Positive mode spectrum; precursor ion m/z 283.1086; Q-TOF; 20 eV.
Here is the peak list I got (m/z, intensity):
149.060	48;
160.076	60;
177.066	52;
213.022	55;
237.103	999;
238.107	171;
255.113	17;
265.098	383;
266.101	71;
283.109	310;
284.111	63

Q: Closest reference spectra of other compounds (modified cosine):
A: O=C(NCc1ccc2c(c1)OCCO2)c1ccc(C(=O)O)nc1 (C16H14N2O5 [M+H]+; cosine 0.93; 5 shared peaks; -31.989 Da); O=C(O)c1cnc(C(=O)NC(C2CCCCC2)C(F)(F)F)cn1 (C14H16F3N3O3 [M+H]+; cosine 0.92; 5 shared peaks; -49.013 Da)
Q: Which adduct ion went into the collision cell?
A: [M+H]+
Q: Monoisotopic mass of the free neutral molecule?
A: 282.1004
Q: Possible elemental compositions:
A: C13H15FN2O4 (-0.9 ppm), C16H14N2O3 (+3.1 ppm), C16H14F4 (-6.5 ppm), C11H20FO5P (-6.8 ppm), C11H14F4N2O2 (+7.7 ppm); 32 CHNOPSFCl formulas within 10 ppm
Q: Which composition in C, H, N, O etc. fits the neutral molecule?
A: C16H14N2O3
Q: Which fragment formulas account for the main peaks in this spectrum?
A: 265.098 C16H13N2O2+, 237.103 C15H13N2O+, 177.066 C9H9N2O2+, 160.076 C10H10NO+
Q: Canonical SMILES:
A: Cc1cccc2c1N(C(=O)c1ccc(C(=O)O)nc1)CC2
Q: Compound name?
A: 5-(7-methyl-2,3-dihydro-1H-indole-1-carbonyl)pyridine-2-carboxylic acid
